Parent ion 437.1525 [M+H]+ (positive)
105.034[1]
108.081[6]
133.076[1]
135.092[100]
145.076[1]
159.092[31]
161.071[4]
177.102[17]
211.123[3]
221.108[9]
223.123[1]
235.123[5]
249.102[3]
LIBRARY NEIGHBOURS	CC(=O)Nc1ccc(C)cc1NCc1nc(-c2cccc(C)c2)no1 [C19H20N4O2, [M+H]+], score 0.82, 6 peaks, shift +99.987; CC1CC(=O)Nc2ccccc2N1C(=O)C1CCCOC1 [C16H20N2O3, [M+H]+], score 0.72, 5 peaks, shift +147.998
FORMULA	C24H24N2O4S
FRAGMENTS	221.108 C15H13N2+, 177.102 C10H13N2O+, 159.092 C10H11N2+, 135.092 C8H11N2+, 108.081 C7H10N+
SMILES	O=C(C)Nc1ccc(C)cc1N(CC(=O)c1ccccc1)S(=O)(=O)c1ccc(C)cc1
INSTRUMENT	Orbitrap ID-X
COLLISION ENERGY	NCE 60
